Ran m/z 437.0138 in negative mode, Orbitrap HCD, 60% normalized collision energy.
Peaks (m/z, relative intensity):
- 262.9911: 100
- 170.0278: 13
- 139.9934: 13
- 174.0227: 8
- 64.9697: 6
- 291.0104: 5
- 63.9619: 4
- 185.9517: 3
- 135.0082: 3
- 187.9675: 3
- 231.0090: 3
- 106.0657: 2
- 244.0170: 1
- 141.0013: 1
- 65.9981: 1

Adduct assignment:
[M-H]-
exact_mass_neutral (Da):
438.0208
Which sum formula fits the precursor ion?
C19H15Cl2N2O4S-
Interpreted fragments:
174.0227 C6H8NO3S-, 170.0278 C7H8NO2S-, 64.9697 HO2S-
Which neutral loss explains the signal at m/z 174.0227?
C13H7Cl2NO
MolecularFormula:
C19H16Cl2N2O4S
What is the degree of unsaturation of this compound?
12
Which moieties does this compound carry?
amide, sulfonamide, benzene ring, furan, aryl chloride
Structure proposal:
CN(Cc1ccco1)S(=O)(=O)c1ccc(C(=O)Nc2cc(Cl)ccc2Cl)cc1
